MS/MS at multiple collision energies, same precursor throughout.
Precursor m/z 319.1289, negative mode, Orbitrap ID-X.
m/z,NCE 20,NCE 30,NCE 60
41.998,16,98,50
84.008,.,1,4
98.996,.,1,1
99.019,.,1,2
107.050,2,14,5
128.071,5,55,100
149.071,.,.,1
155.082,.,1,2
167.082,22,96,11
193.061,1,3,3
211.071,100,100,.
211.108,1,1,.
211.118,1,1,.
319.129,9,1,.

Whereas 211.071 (C9H11N2O4-) is the most intense fragment under gentle conditions, 128.071 (C6H10NO2-) prevails under harsh ones.
How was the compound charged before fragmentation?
[M-H]-
Identify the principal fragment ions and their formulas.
211.071 C9H11N2O4-; 167.082 C8H11N2O2-; 128.071 C6H10NO2-; 107.050 C7H7O-; 41.998 CNO-
From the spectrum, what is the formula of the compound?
C16H20N2O5
Tentative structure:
CC1(C(=O)O)CCCN1C(=O)CNC(=O)OCc1ccccc1
